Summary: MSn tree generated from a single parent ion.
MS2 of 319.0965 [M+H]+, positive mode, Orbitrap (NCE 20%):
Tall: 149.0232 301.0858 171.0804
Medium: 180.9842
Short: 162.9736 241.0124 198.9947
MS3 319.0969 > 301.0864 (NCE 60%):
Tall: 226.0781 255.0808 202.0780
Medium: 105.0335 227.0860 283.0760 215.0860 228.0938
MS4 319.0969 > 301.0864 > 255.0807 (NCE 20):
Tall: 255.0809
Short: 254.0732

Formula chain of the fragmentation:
C20H15O4+ -(H2O)-> C20H13O3+ -(CH2O2)-> C19H11O+
Which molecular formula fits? C20H14O4
Identify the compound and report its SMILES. O=C(O)c1ccccc1C(=O)c1ccc(O)c(-c2ccccc2)c1
Putative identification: Fendizoic acid
